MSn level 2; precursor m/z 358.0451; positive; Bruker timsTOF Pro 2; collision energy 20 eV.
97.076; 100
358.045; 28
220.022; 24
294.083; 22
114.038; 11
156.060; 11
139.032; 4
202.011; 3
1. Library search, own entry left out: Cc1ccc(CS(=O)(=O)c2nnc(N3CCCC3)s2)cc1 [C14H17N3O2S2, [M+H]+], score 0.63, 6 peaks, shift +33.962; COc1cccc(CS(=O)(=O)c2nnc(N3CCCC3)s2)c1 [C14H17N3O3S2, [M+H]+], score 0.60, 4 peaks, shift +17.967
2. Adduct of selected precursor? [M+H]+
3. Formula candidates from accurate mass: C10H19Cl2F2NO4S (-0.5 ppm), C11H17ClFN3O3S2 (-1.6 ppm), C14H16ClN3O2S2 (+1.6 ppm), C20H8FN3OS (+1.7 ppm), C11H20Cl2F3NS2 (+3.3 ppm); 138 CHNOPSFCl formulas within 10 ppm
4. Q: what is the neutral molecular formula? C14H16ClN3O2S2
5. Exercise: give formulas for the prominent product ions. 202.011 C6H8N3OS2+; 156.060 C6H10N3S+; 139.032 C6H7N2S+
6. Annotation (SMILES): CC(c1cccc(Cl)c1)S(=O)(=O)c1nnc(N2CCCC2)s1
